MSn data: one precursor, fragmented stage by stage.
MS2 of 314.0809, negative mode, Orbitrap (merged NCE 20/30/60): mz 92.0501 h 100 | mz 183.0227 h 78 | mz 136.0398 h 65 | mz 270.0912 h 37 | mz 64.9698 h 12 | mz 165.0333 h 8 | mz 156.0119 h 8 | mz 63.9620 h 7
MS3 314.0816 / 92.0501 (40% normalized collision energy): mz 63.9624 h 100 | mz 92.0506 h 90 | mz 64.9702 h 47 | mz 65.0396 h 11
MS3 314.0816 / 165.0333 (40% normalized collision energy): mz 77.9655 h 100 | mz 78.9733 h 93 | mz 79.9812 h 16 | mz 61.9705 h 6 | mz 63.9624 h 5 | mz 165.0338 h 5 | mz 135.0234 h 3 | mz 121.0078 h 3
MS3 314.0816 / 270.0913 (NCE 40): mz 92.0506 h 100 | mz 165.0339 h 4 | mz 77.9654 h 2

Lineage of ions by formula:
C12H16N3O5S-, minus C6H10N2O5S gives C6H6N-
C12H16N3O5S-, minus C8H7NO2 gives C4H9N2O3S-
C12H16N3O5S-, minus CO2 gives C11H16N3O3S-
Q: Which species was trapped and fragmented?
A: [M-H]-
Q: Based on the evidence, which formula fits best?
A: C12H17N3O5S
Q: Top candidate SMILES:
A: O=C(O)c1cccc(CCNS(=O)(=O)N2CCOCC2)n1
